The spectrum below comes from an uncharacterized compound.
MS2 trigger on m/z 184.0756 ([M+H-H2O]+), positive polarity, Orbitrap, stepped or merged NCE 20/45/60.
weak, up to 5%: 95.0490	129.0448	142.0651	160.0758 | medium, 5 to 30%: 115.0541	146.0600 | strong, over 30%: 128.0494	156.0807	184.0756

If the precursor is [M+H-H2O]+, then M = 184.0756 + 17.0033 = 201.0789 Da.
Within 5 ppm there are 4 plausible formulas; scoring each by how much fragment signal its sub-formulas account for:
C12H11NO2 -0.4 ppm, 98%
C4H13ClFN5O -1.9 ppm, 0%
m/z 156.0807 fits C12H11NO2 (as C11H10N+) and rules out C4H13ClFN5O.
best_formula=C12H11NO2 ppm_error=-0.4 rdbe=8
MS2 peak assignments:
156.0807 C11H10N+, loss of carbon monoxide (CO)
128.0494 C9H6N+, loss of C3H4O
The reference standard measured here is 2-quinolinepropanoic acid, C12H11NO2, O=C(O)CCc1ccc2ccccc2n1.
